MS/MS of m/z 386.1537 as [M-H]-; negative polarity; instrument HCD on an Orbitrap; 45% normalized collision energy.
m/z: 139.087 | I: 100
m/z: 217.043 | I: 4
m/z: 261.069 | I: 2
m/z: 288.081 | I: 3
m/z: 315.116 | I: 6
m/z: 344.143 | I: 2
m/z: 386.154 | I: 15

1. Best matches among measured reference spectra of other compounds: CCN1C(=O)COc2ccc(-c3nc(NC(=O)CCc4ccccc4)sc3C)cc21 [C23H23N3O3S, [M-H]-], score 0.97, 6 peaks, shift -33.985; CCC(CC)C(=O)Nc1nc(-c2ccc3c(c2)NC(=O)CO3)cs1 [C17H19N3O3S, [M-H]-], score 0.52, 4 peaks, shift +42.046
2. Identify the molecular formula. C20H25N3O3S
3. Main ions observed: 315.116 C17H19N2O2S-; 217.043 C11H9N2OS-
4. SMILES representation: C1(=O)COc2ccc(-c3nc(NC(=O)C(CC)CC)sc3C)cc2N1CC
